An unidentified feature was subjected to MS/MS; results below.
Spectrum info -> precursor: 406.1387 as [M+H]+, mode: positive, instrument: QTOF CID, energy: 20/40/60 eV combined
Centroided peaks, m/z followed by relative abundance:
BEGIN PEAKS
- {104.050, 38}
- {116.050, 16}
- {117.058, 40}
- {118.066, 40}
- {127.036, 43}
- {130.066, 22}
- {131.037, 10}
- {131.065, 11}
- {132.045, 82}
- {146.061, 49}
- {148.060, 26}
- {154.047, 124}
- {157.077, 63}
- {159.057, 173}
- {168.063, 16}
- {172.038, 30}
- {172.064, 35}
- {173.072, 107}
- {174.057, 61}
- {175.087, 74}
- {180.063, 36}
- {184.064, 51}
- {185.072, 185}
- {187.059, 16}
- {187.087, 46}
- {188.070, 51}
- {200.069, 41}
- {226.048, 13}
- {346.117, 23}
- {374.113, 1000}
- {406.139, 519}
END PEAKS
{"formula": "C20H18F3N3O3", "smiles": "COCc1nc2cc(NC3CCN(c4ccccc4C(F)(F)F)C3=O)ccc2o1"}
